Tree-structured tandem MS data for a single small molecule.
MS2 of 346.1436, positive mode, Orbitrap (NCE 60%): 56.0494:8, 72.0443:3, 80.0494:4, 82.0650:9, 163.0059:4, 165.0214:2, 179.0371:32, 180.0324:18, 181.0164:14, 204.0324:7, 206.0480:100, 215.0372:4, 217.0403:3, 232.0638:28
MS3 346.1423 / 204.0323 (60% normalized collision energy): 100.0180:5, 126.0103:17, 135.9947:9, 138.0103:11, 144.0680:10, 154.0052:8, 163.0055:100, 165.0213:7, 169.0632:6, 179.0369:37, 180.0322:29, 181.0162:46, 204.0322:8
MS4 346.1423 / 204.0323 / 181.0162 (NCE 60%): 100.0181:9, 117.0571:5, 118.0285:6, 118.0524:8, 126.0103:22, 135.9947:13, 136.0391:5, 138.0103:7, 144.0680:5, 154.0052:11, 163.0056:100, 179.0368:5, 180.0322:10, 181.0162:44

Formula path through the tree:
C17H21ClN5O+, minus C7H14N2O gives C10H7ClN3+
Determine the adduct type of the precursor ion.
[M+H]+
Neutral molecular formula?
C17H20ClN5O
Identify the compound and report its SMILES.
O=C(CN1CCN(c2ccc3cc(Cl)cnc3n2)CC1)NC1CC1
